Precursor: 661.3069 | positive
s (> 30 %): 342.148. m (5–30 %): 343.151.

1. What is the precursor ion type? [2M+Na]+
2. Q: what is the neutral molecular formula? C18H22FNO3
3. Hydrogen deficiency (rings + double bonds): 8
4. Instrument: Bruker timsTOF Pro 2
5. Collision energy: stepped 20/40/60 eV
6. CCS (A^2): 243.5
